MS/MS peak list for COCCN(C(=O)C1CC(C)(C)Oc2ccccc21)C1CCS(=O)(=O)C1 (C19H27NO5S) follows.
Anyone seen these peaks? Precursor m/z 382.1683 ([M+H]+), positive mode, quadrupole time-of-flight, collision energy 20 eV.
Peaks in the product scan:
161.097 100
162.059 4
194.086 37
350.143 16
382.169 50
